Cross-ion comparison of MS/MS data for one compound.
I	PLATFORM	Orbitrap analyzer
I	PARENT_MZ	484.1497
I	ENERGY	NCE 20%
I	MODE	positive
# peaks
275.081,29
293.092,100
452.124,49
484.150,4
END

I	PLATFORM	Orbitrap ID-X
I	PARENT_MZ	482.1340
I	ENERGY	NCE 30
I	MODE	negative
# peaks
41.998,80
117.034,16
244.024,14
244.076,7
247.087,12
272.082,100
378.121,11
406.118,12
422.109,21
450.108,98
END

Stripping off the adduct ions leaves 483.1424 from 484.1497 as [M+H]+, 483.1413 from 482.1340 as [M-H]-.
{"formula": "C27H21N3O6", "fragments": "from the [M+H]+ precursor, 452.124 C26H18N3O5+; 275.081 C17H11N2O2+", "smiles": "COC(=O)c1ccc(C(=O)OC)c(NC(=O)c2c(-c3ccccc3)c(-c3ccccc3)n[nH]c2=O)c1"}
